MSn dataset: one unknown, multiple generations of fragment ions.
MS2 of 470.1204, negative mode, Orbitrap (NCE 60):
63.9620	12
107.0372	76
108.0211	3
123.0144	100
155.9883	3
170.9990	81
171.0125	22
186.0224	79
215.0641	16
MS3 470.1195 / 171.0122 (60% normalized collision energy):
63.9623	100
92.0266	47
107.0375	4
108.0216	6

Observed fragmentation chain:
C23H24N3O4S2-, minus C16H17N3OS gives C7H7O3S-
{"adduct": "[M-H]-", "formula": "C23H25N3O4S2", "smiles": "COc1ccc(S(=O)(=O)NCCCC(=O)Nc2ccc(Sc3ccc(N)cc3)cc2)cc1", "name": "BI-6C9"}
